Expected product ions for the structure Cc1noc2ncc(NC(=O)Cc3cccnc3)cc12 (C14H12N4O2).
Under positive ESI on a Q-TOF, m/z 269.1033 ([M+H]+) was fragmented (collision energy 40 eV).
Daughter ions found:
[93.058,100]; [120.045,61]; [92.050,34]; [150.066,5]; [109.040,4]; [81.045,4]; [119.061,3]; [149.059,2]
